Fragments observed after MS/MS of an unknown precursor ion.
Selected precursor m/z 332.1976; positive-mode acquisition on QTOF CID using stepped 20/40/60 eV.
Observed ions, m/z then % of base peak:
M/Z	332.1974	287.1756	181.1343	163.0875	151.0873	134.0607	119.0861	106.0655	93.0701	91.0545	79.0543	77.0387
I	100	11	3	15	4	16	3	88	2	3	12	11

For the [M+H]+ case the neutral comes to 332.1976 - 1.0073 = 331.1903 Da.
Got 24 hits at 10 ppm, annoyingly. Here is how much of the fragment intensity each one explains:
C11H25N9OS +0.1 ppm, 93%
C18H25N3O3 +2.2 ppm, 100%
C12H26N7O2P +5.3 ppm, 100%
C11H22FN9O2 +6.9 ppm, 100%
C16H24F3N3O +9.6 ppm, 100%
Coverage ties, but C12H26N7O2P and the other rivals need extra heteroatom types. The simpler C18H25N3O3 is right (+2.2 ppm; RDBE 8).
Key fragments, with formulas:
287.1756 C17H23N2O2+, loss of formamide (or NH3 + CO) (CH3NO)
163.0875 C9H11N2O+, loss of C9H15NO2
151.0873 C8H11N2O+, loss of C10H15NO2
134.0607 C8H8NO+, loss of C10H18N2O2
106.0655 C7H8N+, loss of C11H18N2O3
79.0543 C6H7+, loss of C12H19N3O3
77.0387 C6H5+, loss of C12H21N3O3
Substructure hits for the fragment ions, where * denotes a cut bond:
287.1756 *C1CCC(C2CCN(C(=O)c3cc(CC)ccn3)CC2)O1
151.0873 *N(*)C(=O)c1cc(CC)ccn1
134.0607 *C(=O)c1cc(CC)ccn1
106.0655 *c1cc(CC)ccn1
In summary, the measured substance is CCc1ccnc(C(=O)N2CCC(C3CCC(C(N)=O)O3)CC2)c1, of composition C18H25N3O3.
